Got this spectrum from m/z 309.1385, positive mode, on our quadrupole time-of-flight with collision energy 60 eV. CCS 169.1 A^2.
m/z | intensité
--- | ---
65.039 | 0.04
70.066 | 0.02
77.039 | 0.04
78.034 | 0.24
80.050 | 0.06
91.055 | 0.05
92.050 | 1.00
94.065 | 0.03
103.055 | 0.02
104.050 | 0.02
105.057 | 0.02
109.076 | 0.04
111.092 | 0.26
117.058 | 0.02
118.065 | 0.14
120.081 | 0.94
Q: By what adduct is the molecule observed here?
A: [M+H]+
Q: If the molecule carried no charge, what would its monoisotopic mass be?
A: 308.1307
Q: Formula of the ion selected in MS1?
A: C14H21N4O2S+
Q: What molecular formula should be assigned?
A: C14H20N4O2S
Q: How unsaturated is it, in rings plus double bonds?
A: 7
Q: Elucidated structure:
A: CCC(NS(=O)(=O)c1c(C)nn(C)c1C)c1ccccn1
